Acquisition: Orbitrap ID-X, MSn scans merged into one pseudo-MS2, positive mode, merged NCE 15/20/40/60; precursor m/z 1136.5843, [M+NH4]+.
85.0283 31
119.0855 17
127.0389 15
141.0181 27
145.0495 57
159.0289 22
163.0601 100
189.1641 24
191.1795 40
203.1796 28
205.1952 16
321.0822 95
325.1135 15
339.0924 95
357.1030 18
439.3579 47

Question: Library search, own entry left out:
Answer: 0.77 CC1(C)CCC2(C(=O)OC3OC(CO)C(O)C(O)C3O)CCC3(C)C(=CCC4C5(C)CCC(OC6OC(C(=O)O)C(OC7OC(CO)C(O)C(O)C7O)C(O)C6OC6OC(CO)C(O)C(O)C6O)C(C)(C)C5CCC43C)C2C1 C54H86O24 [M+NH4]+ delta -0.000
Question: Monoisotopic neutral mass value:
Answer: 1118.5509
Question: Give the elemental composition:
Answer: C54H86O24
Question: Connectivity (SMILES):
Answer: CC1(C)CCC2(C(=O)OC3OC(CO)C(O)C(O)C3O)CCC3(C)C(=CCC4C5(C)CCC(OC6OC(C(=O)O)C(OC7OC(CO)C(O)C(O)C7O)C(OC7OC(CO)C(O)C(O)C7O)C6O)C(C)(C)C5CCC43C)C2C1
